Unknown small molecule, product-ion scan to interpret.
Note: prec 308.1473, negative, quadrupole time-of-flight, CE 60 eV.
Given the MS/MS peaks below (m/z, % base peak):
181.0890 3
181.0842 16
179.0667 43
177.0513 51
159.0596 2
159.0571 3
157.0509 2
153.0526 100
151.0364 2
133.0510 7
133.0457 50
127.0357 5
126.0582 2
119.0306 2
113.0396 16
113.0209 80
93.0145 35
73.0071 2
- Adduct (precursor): [M-H]-
- neutral_monoisotopic_mass: 309.1540
- Formula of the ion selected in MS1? C17H20F2NO2-
- Assigned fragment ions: 177.0513 C11H7F2-, 153.0526 C9H7F2-, 113.0209 C6H3F2-
- Deduce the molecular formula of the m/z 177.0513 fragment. C11H7F2-
- Seeing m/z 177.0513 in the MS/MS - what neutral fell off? C6H13NO2
- Which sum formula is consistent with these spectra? C17H21F2NO2
- RDBE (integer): 7
- Which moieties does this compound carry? amide, alcohol, benzene ring, aryl fluoride
- Please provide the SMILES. O=C(NC1CCCC1O)C1(c2cc(F)cc(F)c2)CCCC1
